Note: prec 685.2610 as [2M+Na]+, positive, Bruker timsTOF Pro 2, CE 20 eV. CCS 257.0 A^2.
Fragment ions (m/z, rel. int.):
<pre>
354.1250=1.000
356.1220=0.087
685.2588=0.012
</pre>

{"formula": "C17H21N3O2S"}
